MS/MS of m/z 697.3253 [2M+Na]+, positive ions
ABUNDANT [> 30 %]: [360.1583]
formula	C21H23NO3
instrument	Bruker timsTOF Pro 2
collision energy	stepped 20/40/60 eV
ccs	264.0
